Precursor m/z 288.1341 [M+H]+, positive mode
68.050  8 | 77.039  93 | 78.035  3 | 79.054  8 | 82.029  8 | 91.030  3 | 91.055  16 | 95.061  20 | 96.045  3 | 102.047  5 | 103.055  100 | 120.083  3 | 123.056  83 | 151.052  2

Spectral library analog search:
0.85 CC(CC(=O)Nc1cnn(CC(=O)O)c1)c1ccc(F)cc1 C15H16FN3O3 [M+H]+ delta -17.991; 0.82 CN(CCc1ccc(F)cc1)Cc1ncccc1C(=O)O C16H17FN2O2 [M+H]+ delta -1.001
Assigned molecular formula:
C15H17N3O3
Assign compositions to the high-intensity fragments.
123.056 C6H7N2O+; 103.055 C8H7+; 77.039 C6H5+
Which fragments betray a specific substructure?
91.055 = benzyl/tropylium, 77.039 = phenyl
Functional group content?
amide, alcohol, benzene ring
Structure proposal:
Cc1nc(C(=O)NC(CO)c2ccccc2)c(=O)[nH]c1C
Which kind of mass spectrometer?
Bruker timsTOF Pro 2
Collision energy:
60 eV
CCS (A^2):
168.9
